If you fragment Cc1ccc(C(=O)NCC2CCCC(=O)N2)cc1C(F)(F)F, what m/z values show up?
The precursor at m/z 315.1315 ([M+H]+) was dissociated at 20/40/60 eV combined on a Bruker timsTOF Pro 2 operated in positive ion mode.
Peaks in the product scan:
tall [over 30%]:
109.045 / 159.042 [C8H6F3+] / 187.038 [C9H6F3O+] / 297.121 [C15H16F3N2O+]
medium [5 to 30%]:
112.076 [C6H10NO+] / 119.030 [C8H4F+] / 315.132 [C15H18F3N2O2+]
short [up to 5%]:
139.036 [C8H5F2+] / 240.087 [C12H11F3N2+]
